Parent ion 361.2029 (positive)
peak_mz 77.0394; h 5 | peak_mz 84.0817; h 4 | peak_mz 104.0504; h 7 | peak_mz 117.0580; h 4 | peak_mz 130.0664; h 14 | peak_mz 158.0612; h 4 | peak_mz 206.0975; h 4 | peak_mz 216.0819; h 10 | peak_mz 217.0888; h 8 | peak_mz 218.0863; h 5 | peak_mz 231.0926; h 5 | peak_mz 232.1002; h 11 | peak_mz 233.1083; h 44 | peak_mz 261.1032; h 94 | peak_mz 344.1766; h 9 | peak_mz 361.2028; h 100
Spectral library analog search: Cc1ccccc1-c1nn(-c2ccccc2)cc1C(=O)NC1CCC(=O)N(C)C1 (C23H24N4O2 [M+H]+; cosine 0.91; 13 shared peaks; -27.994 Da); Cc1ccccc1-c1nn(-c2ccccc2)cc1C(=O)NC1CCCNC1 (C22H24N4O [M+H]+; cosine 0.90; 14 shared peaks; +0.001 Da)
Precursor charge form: [M+H]+
Monoisotopic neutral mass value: 360.1950
Candidate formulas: C22H24N4O (+1.7 ppm), C14H28N6O3S (+3.5 ppm), C21H28O5 (+5.4 ppm), C11H24N10O4 (-7.2 ppm), C13H27F3N4O4 (-7.8 ppm); 50 CHNOPSFCl formulas within 10 ppm
Suggest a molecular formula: C22H24N4O
Which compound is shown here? 3-(2-methylphenyl)-1-phenyl-N-[(pyrrolidin-2-yl)methyl]-1H-pyrazole-4-carboxamide
2D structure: Cc1ccccc1-c1nn(-c2ccccc2)cc1C(=O)NCC1CCCN1
Instrument: Bruker timsTOF Pro 2
Energy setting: stepped 20/40/60 eV
CCS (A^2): 195.6
